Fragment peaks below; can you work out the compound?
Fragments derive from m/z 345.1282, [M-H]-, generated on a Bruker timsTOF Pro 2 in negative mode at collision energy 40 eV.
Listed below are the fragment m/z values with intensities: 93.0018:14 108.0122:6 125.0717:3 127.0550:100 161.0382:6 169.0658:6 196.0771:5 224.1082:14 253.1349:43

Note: [M-H]- assumed; M = 345.1282 + 1.0073 = 346.1355 Da.
Accurate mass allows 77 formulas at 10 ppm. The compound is C18H22N2O3S (+1.0 ppm, 9 rings plus double bonds).
Annotated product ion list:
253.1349 C16H17N2O-, loss of C2H4O2S
224.1082 C15H14NO-, loss of C3H7NO2S
161.0382 C5H9N2O2S-, loss of C13H12O
108.0122 C2H6NO2S-, loss of C16H15NO
93.0018 C2H5O2S-, loss of C16H16N2O
Suggested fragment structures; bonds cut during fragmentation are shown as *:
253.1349 *N1CCC(NC(=O)c2cccc3ccccc23)CC1
161.0382 *NC1CCN(S(*)(=O)=O)CC1
108.0122 *N(*)S(=O)(=O)CC
93.0018 *S(=O)(=O)CC
Spectrum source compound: CCS(=O)(=O)N1CCC(NC(=O)c2cccc3ccccc23)CC1, C18H22N2O3S.
